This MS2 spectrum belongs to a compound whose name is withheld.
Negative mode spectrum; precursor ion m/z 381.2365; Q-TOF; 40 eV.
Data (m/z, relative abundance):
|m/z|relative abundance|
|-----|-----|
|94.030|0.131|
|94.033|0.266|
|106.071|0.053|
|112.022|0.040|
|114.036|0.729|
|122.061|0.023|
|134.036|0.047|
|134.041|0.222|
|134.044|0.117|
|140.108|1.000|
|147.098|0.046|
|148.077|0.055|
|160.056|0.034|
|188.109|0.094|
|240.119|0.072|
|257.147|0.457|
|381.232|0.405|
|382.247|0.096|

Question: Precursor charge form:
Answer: [M-H]-
Question: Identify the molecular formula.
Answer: C21H32F2N2O2
Question: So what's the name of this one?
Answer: 1-(difluoromethyl)-N-[(2r,4s)-5-(2-cyclopentylpropanoyl)-5-azaspiro[3.5]nonan-2-yl]cyclopropane-1-carboxamide
Question: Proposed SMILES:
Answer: CC(C(=O)N1CCCCC12CC(NC(=O)C1(C(F)F)CC1)C2)C1CCCC1
